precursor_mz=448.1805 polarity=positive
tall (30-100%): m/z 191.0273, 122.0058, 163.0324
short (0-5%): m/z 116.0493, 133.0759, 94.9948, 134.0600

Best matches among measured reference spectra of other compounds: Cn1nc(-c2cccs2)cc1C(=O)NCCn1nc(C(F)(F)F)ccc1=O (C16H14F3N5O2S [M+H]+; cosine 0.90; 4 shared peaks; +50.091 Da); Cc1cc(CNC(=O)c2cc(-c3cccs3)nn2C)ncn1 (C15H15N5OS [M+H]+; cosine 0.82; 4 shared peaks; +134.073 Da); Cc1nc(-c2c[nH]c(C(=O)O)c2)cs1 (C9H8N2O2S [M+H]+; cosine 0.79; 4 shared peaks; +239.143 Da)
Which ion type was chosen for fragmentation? [M+H]+
Empirical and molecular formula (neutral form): C24H25N5O2S
Molecular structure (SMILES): Cc1ccccc1-c1noc(CC2CCCN(C(=O)c3cc(-c4cccs4)nn3C)C2)n1
MS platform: Orbitrap ID-X
Which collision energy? NCE 60
